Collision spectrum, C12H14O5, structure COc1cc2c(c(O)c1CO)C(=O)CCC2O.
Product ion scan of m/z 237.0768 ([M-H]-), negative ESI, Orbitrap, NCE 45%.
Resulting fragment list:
strong (>30%): 207.0655 [C11H11O4-] 192.0424 [C10H8O4-]
medium (5-30%): 174.0326 [C10H6O3-] 163.0761 [C10H11O2-] 148.0529 [C9H8O2-] 136.0160 [C7H4O3-]
